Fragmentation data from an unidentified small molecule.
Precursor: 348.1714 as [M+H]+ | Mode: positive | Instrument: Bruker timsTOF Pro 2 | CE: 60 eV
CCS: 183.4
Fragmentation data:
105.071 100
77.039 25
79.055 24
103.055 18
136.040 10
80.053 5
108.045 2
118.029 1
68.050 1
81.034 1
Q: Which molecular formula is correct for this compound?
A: C21H21N3O2
Q: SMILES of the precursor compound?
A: O=c1cc(C)c(C(=O)Nc2ccccc2NCc2ccccc2C)c[nH]1
Q: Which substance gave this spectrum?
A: 4-methyl-N-(2-{[(2-methylphenyl)methyl]amino}phenyl)-6-oxo-1,6-dihydropyridine-3-carboxamide
